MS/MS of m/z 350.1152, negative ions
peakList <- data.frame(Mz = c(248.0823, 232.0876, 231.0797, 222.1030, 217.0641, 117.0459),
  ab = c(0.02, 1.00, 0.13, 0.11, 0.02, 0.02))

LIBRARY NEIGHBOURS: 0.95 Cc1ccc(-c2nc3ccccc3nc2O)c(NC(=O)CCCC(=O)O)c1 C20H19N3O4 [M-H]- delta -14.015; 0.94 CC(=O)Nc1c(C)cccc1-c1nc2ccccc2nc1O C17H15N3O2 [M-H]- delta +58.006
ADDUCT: [M-H]-
NEUTRAL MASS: 351.1219
FORMULA: C19H17N3O4
GROUPS: carboxylic acid; amide; benzene ring
SMILES: Cc1cccc(-c2nc3ccccc3nc2O)c1NC(=O)CCC(=O)O
INSTRUMENT: Bruker timsTOF Pro 2
COLLISION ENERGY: 60 eV
CCS: 185.4
